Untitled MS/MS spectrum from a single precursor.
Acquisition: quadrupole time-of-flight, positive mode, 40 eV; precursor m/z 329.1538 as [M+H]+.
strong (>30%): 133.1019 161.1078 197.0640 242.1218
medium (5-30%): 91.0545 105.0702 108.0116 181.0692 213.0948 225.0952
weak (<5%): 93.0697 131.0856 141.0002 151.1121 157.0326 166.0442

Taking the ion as [M+H]+, the neutral mass is 329.1538 - 1.0073 = 328.1465 Da.
50 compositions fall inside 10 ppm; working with C15H24N2O4S (+2.6 ppm; RDBE 5).
Candidate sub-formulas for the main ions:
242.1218 C12H20NO2S+, loss of C3H5NO2
225.0952 C12H17O2S+, loss of C3H8N2O2
213.0948 C11H17O2S+, loss of C4H8N2O2
197.0640 C10H13O2S+, loss of C5H12N2O2
181.0692 C10H13OS+, loss of C5H12N2O3
166.0442 C9H10OS+, loss of C6H15N2O3
133.1019 C10H13+, loss of C5H12N2O4S
131.0856 C10H11+, loss of C5H14N2O4S
108.0116 C2H6NO2S+, loss of C13H19NO2
Give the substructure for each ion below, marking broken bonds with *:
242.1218 *NCCS(=O)(=O)c1ccc(C(C)(C)C)cc1
225.0952 *CCS(=O)(=O)c1ccc(C(C)(C)C)cc1
213.0948 *CS(=O)(=O)c1ccc(C(C)(C)C)cc1
197.0640 *S(=O)(=O)c1ccc(C(C)(C)C)cc1
Our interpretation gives 1-[2-(4-tert-butylbenzenesulfonyl)ethyl]-3-(2-hydroxyethyl)urea (C15H24N2O4S): N(CCO)C(=O)NCCS(=O)(=O)c1ccc(C(C)(C)C)cc1
